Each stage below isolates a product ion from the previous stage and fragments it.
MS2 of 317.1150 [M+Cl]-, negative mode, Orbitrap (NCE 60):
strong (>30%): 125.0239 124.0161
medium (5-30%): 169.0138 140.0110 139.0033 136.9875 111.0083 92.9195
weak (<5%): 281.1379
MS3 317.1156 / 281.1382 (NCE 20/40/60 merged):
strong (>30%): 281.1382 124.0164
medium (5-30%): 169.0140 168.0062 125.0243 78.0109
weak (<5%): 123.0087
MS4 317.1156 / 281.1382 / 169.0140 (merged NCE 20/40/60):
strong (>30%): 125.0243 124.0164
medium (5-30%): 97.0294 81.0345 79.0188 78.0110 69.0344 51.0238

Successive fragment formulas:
C15H22ClO5-, minus ClH gives C15H21O5-, minus C8H16 gives C7H5O5-
FORMULA: C15H22O5
SMILES: CCCCCCCCOC(=O)c1cc(O)c(O)c(O)c1
NAME: Octyl gallate
